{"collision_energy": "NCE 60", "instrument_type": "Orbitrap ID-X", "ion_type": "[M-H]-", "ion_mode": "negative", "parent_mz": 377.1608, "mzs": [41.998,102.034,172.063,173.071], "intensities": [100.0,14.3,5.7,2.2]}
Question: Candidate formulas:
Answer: C21H22N4O3 (-2.9 ppm), C20H30Cl2F2 (-3.1 ppm), C10H27FN6O6S (-4.2 ppm); 46 CHNOPSFCl formulas within 5 ppm
Question: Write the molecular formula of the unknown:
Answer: C21H22N4O3
Question: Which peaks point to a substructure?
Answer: 41.998 = cyanate
Question: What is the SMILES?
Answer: CCOc1ncc(C)c2c1C(c1ccc(C#N)cc1OC)C(C(N)=O)=C(C)N2
Question: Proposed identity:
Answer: Finerenone
